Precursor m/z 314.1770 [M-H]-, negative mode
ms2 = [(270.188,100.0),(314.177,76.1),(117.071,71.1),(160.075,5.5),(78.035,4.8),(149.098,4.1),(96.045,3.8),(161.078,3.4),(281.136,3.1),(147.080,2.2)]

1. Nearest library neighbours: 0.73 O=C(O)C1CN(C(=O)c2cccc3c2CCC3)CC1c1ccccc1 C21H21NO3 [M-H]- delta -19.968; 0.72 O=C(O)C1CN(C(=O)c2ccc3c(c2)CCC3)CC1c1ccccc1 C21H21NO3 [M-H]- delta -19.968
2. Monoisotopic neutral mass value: 315.1834
3. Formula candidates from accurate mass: C19H25NO3 (+2.6 ppm), C9H26FN7O2S (-3.2 ppm), C13H26N5O2P (+5.9 ppm); 17 CHNOPSFCl formulas within 10 ppm
4. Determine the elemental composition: C19H25NO3
5. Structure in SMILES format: CC(C)(C(=O)O)C1CCCN(C(=O)c2cccc(C3CC3)c2)C1
6. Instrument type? Bruker timsTOF Pro 2
7. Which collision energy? 40 eV
8. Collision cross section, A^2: 179.3
